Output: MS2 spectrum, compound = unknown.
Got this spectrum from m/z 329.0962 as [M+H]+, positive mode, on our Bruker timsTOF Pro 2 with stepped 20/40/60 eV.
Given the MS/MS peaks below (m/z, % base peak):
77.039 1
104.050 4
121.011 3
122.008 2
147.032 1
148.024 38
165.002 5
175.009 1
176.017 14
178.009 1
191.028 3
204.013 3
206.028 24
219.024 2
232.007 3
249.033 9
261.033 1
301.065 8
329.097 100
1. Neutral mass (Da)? 328.0882
2. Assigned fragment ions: 249.033 C11H9N2O3S+; 206.028 C10H8NO2S+; 176.017 C9H6NOS+
3. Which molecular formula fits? C17H16N2O3S
4. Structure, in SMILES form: O=C(NC1CC12CCC2)c1cnc(-c2ccc3c(c2)OCO3)s1
